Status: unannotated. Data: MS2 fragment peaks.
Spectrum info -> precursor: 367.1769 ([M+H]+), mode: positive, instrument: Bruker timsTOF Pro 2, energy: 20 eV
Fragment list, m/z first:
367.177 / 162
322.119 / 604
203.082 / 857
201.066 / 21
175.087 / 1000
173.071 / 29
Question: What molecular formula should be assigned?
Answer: C20H22N4O3
Question: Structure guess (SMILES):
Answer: CCNC(=O)c1cccc(NC(=O)Cn2c(=O)n(CC)c3ccccc32)c1
